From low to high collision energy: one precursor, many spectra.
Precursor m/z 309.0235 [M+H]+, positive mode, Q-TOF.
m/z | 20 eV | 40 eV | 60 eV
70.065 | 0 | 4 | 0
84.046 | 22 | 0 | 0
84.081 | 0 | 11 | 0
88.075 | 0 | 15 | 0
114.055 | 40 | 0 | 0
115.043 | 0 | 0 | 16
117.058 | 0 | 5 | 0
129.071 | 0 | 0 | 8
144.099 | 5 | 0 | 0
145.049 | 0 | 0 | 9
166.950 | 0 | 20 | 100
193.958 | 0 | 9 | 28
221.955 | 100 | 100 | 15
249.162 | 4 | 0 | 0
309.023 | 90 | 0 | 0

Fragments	221.955 C9H5BrNO+; 115.043 C8H5N+; 114.055 C5H8NO2+; 88.075 C4H10NO+; 84.046 C4H6NO+
Formula	C13H13BrN2O2
Smiles	c1ccc2[nH]c(C(=O)N3CC(C)(O)C3)cc2c1Br
